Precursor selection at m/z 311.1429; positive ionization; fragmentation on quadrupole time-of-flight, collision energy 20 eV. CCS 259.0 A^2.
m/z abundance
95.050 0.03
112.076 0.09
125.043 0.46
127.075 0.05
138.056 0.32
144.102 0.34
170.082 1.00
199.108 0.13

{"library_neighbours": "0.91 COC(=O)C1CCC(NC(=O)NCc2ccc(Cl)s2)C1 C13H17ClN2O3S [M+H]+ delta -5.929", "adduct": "[M+H]+", "candidate_formulas": "C15H22N2O3S (+1.6 ppm), C10H17F3N6O2 (-2.9 ppm), C20H19FO2 (-4.1 ppm), C7H18F4N6O3 (-6.5 ppm); 37 CHNOPSFCl formulas within 10 ppm", "formula": "C15H22N2O3S", "fragments": "199.108 C9H15N2O3+, 170.082 C8H12NO3+, 144.102 C7H14NO2+, 138.056 C7H8NO2+, 125.043 C7H9S+", "rdbe": "6", "smiles": "CCc1ccc(CNC(=O)NC2CCC(C(=O)OC)C2)s1"}
